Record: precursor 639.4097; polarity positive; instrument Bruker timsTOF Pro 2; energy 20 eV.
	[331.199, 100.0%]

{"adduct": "[2M+Na]+", "formula": "C17H28N2O3", "fragments": "331.199 C17H28N2NaO3+"}
